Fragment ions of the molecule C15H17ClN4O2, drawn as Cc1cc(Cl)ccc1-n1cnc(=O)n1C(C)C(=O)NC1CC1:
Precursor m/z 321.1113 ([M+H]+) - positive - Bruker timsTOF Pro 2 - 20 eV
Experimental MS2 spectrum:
TALL, over 30%	210.0436 [C9H9ClN3O+] 236.0590 [C11H11ClN3O+]
MEDIUM, 5 to 30%	84.0818 [C5H10N+] 264.0538 [C12H11ClN3O2+] 321.1118 [C15H18ClN4O2+]
SHORT, up to 5%	112.0763 [C6H10NO+]
Collision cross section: 178.6
